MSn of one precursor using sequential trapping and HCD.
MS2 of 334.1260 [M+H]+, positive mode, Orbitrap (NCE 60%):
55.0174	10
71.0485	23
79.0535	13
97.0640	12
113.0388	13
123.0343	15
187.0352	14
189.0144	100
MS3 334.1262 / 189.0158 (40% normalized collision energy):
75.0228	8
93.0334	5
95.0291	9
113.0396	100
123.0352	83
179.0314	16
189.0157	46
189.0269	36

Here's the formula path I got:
C15H19F3NO4+, minus C7H15NO2 gives C8H4F3O2+
1. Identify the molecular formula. C15H18F3NO4
2. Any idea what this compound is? N-[2-methoxy-1-(oxolan-2-yl)ethyl]-4-(trifluoromethoxy)benzamide
3. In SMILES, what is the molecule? COCC(NC(=O)c1ccc(OC(F)(F)F)cc1)C1CCCO1
